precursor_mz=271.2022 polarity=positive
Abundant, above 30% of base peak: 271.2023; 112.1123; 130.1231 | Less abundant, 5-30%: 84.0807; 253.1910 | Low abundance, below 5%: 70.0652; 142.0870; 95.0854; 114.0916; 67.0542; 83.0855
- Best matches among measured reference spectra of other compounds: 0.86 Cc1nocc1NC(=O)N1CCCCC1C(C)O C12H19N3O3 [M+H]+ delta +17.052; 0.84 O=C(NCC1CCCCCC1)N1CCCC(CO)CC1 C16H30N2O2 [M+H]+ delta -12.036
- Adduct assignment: [M+H]+
- Deduce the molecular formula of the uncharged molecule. C14H26N2O3
- Assign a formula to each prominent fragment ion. 253.1910 C14H25N2O2+; 142.0870 C7H12NO2+; 130.1231 C7H16NO+; 112.1123 C7H14N+; 84.0807 C5H10N+; 70.0652 C4H8N+
- Structural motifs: amide, alcohol, piperidine
- Library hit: N-{2-[2-(2-hydroxyethyl)piperidin-1-yl]-2-oxoethyl}-2,2-dimethylpropanamide
- Which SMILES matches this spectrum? CC(C)(C)C(=O)NCC(=O)N1CCCCC1CCO
- Which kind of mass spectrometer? Bruker timsTOF Pro 2
- CE: 20/40/60 eV combined
- CCS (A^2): 161.4
